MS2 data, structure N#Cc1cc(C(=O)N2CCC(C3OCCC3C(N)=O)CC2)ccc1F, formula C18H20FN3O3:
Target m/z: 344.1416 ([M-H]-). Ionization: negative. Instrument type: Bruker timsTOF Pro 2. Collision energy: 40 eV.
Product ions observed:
- 100.018	0.16
- 120.025	1.00
- 121.064	0.03
- 122.062	0.04
- 163.033	0.13
- 175.086	0.04
- 242.102	0.05
- 271.124	0.04
Ion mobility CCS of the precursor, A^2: 180.3
